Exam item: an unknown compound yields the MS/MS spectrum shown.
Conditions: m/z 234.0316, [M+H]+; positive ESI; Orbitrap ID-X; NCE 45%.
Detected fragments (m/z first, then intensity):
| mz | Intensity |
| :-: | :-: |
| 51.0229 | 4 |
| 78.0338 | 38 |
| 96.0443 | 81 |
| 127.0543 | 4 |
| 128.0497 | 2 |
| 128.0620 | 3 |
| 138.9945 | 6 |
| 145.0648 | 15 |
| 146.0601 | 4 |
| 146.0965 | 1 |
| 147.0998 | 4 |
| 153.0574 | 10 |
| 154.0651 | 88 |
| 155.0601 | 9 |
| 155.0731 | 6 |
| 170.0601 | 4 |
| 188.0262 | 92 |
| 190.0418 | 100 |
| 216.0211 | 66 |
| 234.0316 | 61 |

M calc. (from [M+H]+): 234.0316 - 1.0073 = 233.0243 Da
formula_candidates=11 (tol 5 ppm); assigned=C12H8ClNO2; error=-0.1 ppm; rdbe=9
Taking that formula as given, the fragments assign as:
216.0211 C12H7ClNO+, loss of water (H2O)
190.0418 C11H9ClN+, loss of carbon dioxide (CO2)
188.0262 C11H7ClN+, loss of formic acid (or H2O + CO) (CH2O2)
154.0651 C11H8N+, loss of CHClO2
78.0338 C5H4N+, loss of C7H5ClO2
Bond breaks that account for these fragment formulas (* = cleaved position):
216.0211 *C(=O)c1cc(-c2ccccn2)ccc1Cl
190.0418 *c1cc(-c2ccccn2)ccc1Cl
188.0262 *c1cc(-c2ccccn2)ccc1Cl
154.0651 *c1ccc(-c2ccccn2)cc1*
The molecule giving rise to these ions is O=C(O)c1cc(-c2ccccn2)ccc1Cl (C12H8ClNO2).
